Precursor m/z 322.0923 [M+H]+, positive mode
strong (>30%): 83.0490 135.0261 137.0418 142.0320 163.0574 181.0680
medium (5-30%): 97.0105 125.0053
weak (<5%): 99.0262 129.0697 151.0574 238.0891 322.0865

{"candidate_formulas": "C13H17F2NO4S (+1.2 ppm), C13H15ClF3N3O (-1.7 ppm), C16H19NO2S2 (-2.2 ppm), C9H16F4N3O3P (-4.7 ppm); 33 CHNOPSFCl formulas within 5 ppm", "formula": "C16H19NO2S2", "rdbe": "8", "smiles": "Cc1csc(C(=O)NC(c2cccs2)C2CCOCC2)c1", "instrument": "Orbitrap ID-X", "collision_energy": "NCE 20"}
